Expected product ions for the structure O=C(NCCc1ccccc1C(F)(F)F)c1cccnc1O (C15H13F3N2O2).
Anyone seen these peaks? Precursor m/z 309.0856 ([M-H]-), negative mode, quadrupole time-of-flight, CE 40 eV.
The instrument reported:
137.036;100 [C6H5N2O2-]|159.043;58 [C8H6F3-]|119.025;51 [C6H3N2O-]|94.031;43|92.015;7 [C5H2NO-]|149.036;4 [C7H5N2O2-]
CCS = 165.8
